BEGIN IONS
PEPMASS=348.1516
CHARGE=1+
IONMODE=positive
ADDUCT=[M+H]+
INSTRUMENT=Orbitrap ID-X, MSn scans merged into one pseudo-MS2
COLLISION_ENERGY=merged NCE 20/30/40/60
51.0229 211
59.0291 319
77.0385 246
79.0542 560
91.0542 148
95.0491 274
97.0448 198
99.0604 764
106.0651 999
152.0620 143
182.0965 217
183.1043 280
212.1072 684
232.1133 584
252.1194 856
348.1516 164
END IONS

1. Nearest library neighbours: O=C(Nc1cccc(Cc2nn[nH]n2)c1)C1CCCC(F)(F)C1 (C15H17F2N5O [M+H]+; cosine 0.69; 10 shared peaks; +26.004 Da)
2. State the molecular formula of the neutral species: C18H19F2N3O2
3. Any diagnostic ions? 77.0385 = phenyl
4. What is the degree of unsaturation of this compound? 10
5. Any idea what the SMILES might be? O=C(Nc1cccc(Cn2cccnc2=O)c1)C1CCCC(F)(F)C1
